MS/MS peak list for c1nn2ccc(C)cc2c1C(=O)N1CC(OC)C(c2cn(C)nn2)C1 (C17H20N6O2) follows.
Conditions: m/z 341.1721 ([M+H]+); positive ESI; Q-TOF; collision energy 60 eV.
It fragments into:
77.0391   148, 104.0498   229, 131.0608   290 C8H7N2+, 159.0556   1000 C9H7N2O+
